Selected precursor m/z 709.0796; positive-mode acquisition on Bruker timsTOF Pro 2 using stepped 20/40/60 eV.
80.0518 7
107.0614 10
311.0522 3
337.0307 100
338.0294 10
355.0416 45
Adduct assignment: [2M+H]+
Neutral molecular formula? C14H14N2O5S2
Putative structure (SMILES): CC(=O)Nc1ccc(NS(=O)(=O)c2cc(C)c(C(=O)O)s2)cc1
